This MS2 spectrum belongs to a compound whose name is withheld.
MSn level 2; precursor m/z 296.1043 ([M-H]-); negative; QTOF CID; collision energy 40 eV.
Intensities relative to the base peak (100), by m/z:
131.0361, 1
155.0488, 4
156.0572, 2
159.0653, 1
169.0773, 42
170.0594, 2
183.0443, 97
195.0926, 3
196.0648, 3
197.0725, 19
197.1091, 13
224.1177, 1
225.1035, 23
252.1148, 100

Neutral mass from [M-H]-: 296.1043 + 1.0073 = 297.1116 Da.
Candidate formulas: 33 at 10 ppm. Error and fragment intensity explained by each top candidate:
C8H17ClFN7O2 -0.2 ppm, 64%
C16H15N3O3 +0.8 ppm, 98%
C8H19N5O5S +3.0 ppm, 95%
C10H16N7O2P +4.3 ppm, 93%
C14H14F3N3O +9.0 ppm, 66%
best_formula=C16H15N3O3 ppm_error=+0.8 rdbe=11
Which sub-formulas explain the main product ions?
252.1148 C15H14N3O-, loss of carbon dioxide (CO2)
197.0725 C12H9N2O-, loss of C4H5NO2
169.0773 C11H9N2-, loss of C5H5NO3
The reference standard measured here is 1-cyclopentyl-6-(furan-2-yl)-1H-pyrazolo[3,4-b]pyridine-4-carboxylic acid, C16H15N3O3, O=C(O)c1cc(-c2ccco2)nc2c1cnn2C1CCCC1.
